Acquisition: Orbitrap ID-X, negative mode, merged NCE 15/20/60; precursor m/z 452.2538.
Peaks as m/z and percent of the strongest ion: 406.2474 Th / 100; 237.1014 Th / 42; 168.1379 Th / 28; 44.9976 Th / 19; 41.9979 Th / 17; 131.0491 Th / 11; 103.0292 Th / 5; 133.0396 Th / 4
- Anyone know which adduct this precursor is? [M+HCOO]-
- Neutral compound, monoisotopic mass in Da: 407.2573
- Calculated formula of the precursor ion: C26H34N3O4-
- Fragment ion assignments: 406.2474 C25H32N3O2-, 237.1014 C15H13N2O-, 168.1379 C10H18NO-, 133.0396 C7H5N2O-, 41.9979 CNO-
- Fragment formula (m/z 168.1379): C10H18NO-
- List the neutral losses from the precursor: CH2O2 (formic acid from the adduct) to 406.2474
- Which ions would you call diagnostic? 41.9979 = cyanate
- Give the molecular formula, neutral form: C25H33N3O2
- What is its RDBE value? 11
- Chemical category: Organic acids and derivatives / Carboxylic acids and derivatives
- Groups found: amide; benzene ring; pyridine
- Deduced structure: CC(C)C1CCC(C(=O)NC(Cc2ccccc2)C(=O)NCc2cccnc2)CC1
